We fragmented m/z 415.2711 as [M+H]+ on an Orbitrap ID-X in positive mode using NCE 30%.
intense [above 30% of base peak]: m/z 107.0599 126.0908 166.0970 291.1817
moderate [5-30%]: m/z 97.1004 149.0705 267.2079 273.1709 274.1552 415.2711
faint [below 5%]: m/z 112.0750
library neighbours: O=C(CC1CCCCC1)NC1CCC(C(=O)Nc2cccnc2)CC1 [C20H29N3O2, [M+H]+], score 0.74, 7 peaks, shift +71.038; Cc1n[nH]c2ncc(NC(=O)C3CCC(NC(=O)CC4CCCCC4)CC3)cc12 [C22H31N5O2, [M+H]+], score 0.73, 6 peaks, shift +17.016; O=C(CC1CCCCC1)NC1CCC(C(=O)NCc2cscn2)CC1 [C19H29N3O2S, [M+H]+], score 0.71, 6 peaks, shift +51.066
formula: C23H34N4O3
precursor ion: C23H35N4O3+
fragments: 291.1817 C15H23N4O2+, 274.1552 C15H20N3O2+, 273.1709 C15H21N4O+, 166.0970 C8H12N3O+, 149.0705 C8H9N2O+, 126.0908 C7H12NO+, 107.0599 C6H7N2+, 97.1004 C7H13+
smiles: CC(=O)Nc1ccc(CNC(=O)C2CCC(NC(=O)CC3CCCCC3)CC2)cn1
